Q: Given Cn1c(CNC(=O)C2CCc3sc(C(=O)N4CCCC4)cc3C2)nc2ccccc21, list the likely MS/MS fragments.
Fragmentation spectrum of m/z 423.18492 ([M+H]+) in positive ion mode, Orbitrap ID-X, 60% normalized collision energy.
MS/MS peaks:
large: 145.07572 [C9H9N2+]
medium: 135.02600 [C8H7S+]	137.04171 [C8H9S+]	162.10240 [C9H12N3+]	163.02099 [C9H7OS+]	234.09481 [C13H16NOS+]	188.08167 [C10H10N3O+]
small: 98.05976 [C5H8NO+]
